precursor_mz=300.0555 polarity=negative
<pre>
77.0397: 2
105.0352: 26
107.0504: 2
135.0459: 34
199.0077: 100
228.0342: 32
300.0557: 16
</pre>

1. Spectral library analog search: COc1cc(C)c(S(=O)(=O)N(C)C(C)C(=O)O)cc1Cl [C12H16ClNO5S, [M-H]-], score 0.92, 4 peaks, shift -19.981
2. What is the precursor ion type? [M-H]-
3. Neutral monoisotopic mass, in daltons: 301.0620
4. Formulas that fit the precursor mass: C7H14Cl2FN7O (+2.3 ppm), C12H15NO6S (+2.6 ppm), C12H16ClN3O2S (-8.0 ppm), C8H17ClFN5S2 (+9.9 ppm); 49 CHNOPSFCl formulas within 10 ppm
5. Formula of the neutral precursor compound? C12H15NO6S
6. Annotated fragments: 228.0342 C9H10NO4S-; 199.0077 C8H7O4S-; 135.0459 C8H7O2-; 105.0352 C7H5O-
7. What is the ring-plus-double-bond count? 6
8. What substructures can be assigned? carboxylic acid; sulfonamide; benzene ring
9. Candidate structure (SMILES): O1COc2cc(C)c(S(=O)(=O)N(C)C(C)C(=O)O)cc21
10. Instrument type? Bruker timsTOF Pro 2
11. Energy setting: stepped 20/40/60 eV
12. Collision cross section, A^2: 165.8
